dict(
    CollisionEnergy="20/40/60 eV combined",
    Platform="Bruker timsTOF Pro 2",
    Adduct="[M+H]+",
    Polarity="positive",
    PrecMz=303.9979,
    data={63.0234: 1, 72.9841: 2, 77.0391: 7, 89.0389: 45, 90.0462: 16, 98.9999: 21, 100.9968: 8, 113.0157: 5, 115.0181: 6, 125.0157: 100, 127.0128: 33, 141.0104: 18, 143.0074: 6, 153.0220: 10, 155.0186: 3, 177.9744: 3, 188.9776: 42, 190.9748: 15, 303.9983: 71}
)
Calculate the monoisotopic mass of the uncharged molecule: 302.9903
Candidate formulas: C10H10ClN3O2S2 (+1.1 ppm), C8H11Cl2NO7 (-2.1 ppm), C14H7FNO2PS (-4.3 ppm); 56 CHNOPSFCl formulas within 10 ppm
Top-ranked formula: C10H10ClN3O2S2
Formula, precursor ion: C10H11ClN3O2S2+
Functional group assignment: sulfonamide, benzene ring, aryl chloride
Enter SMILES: Cc1ccc(S(=O)(=O)Nc2nnc(C)s2)c(Cl)c1
